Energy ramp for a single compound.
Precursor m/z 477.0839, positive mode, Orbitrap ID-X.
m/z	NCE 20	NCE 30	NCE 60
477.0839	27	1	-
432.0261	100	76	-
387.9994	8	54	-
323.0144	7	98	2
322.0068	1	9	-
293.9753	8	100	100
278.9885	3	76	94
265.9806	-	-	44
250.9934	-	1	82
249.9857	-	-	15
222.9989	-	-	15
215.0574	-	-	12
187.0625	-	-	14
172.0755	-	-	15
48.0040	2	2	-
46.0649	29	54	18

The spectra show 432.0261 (C20H19BrNO3S+) as the strongest signal at low energy, with 293.9753 (C12H9BrNO3+) taking its place at high energy.
{"adduct": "[M+H]+", "formula": "C22H25BrN2O3S", "class": "Indoles and derivatives / Indolecarboxylic acids and derivatives", "smiles": "CCOC(=O)c1c(CSc2ccccc2)n(C)c2cc(Br)c(O)c(CN(C)C)c12", "name": "Arbidol"}
